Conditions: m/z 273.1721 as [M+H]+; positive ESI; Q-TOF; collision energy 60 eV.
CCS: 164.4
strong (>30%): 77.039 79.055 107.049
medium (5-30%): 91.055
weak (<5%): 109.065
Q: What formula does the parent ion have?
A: C15H21N4O+
Q: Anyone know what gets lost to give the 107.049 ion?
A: C8H14N4
Q: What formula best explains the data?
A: C15H20N4O
Q: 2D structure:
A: CC(C)Oc1ccccc1CN1CC(n2ccnn2)C1
